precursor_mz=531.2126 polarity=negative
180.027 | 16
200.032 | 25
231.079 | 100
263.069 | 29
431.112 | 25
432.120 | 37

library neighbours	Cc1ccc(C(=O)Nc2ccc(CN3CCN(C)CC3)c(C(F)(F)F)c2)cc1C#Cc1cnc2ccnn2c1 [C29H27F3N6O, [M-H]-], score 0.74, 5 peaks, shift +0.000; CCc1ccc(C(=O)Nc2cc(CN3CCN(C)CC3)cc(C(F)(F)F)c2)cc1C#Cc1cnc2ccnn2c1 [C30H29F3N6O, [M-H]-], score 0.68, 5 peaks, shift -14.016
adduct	[M-H]-
neutral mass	532.2198
candidate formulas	C29H27F3N6O (+0.1 ppm), C20H38F2N4O6S2 (-0.4 ppm), C39H29FO (-0.7 ppm), C23H34F6N2O3S (+0.8 ppm), C17H37ClF4N6O4S (-4.3 ppm); 199 CHNOPSFCl formulas within 5 ppm
formula	C29H27F3N6O
fragments	263.069 C15H10F3O-, 180.027 C9H4F2NO-
smiles	Cc1ccc(C(=O)Nc2ccc(CN3CCN(C)CC3)c(C(F)(F)F)c2)cc1C#Cc1cnc2[nH]ncc2c1
instrument	Orbitrap ID-X
collision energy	NCE 60
